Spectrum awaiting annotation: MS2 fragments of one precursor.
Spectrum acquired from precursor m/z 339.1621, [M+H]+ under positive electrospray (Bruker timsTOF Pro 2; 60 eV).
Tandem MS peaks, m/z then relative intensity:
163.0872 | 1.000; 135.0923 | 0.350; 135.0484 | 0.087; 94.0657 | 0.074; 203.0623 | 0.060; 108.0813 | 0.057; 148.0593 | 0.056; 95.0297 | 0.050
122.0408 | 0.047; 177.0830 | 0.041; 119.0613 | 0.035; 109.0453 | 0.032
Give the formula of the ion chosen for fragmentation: C19H20FN4O+. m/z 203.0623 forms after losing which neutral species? C8H12N2. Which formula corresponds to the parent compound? C19H19FN4O. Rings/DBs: 12. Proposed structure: Cc1cc(C)c(NC(=O)c2nn(-c3ccc(F)cc3)cc2C)c(C)n1.
